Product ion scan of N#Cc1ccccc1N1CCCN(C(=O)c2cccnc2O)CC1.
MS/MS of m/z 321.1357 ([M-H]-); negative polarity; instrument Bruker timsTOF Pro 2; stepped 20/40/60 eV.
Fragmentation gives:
MZ=70.067|INT=2.6 <C4H8N->; MZ=94.030|INT=20.9 <C5H4NO->; MZ=117.046|INT=30.0 <C7H5N2->; MZ=118.030|INT=3.6 <C7H4NO->; MZ=136.041|INT=3.5 <C7H6NO2->; MZ=143.062|INT=7.1 <C9H7N2->;
MZ=145.041|INT=6.2 <C8H5N2O->; MZ=163.052|INT=9.7 <C8H7N2O2->; MZ=200.120|INT=16.9 <C12H14N3->; MZ=295.121|INT=3.4 <C16H15N4O2->; MZ=321.136|INT=100.0 <C18H17N4O2->
CCS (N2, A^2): 176.8
